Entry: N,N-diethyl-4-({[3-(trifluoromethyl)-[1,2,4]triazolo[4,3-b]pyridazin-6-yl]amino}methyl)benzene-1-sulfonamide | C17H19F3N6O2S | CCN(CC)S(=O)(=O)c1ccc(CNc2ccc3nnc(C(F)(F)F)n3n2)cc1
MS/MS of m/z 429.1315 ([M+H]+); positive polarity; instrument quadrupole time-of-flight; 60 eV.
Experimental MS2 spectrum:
Strong (>30%) at m/z 293.0892,162.1283,91.0549.
Medium (5-30%) at m/z 109.0455,89.0393,104.0502,105.0579,90.0471.
CCS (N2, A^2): 205.8
